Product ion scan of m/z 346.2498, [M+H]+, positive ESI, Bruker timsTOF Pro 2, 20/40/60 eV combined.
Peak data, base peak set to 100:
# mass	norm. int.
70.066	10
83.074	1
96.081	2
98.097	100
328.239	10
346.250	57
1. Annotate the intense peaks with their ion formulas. 328.239 C20H30N3O+, 98.097 C6H12N+, 70.066 C4H8N+
2. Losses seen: H2O (water) to 328.239
3. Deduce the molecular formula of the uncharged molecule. C20H31N3O2
4. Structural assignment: CN1CCC(Nc2ccccc2NC(=O)COC2CCCCC2)CC1
